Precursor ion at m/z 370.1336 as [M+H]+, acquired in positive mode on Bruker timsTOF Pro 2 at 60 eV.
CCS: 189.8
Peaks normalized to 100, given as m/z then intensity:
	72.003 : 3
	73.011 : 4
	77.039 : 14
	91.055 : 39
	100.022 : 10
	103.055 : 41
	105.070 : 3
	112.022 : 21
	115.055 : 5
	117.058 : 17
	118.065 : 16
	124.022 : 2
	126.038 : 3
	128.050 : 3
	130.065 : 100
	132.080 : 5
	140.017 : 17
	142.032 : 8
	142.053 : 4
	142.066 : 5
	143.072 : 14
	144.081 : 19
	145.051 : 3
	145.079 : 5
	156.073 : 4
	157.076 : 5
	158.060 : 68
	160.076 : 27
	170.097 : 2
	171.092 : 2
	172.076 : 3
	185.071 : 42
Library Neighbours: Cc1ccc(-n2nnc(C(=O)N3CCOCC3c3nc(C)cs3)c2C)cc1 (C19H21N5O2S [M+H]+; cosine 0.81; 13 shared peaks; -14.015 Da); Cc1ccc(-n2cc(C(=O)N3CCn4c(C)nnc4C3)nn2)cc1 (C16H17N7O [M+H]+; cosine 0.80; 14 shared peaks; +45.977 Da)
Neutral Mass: 369.1259
Formula: C18H19N5O2S
Precursor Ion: C18H20N5O2S+
Fragments: 156.073 C7H12N2S+; 142.053 C9H6N2+; 142.032 C6H8NOS+; 140.017 C6H6NOS+; 112.022 C5H6NS+; 100.022 C4H6NS+; 91.055 C7H7+; 77.039 C6H5+
Diagnostic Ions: 77.039 = phenyl
Rdbe: 12
Groups: amide; benzene ring; morpholine; thiazole
Name: 3-(4-methyl-1,3-thiazol-2-yl)-4-[1-(4-methylphenyl)-1H-1,2,3-triazole-4-carbonyl]morpholine
Smiles: Cc1ccc(-n2cc(C(=O)N3CCOCC3c3nc(C)cs3)nn2)cc1
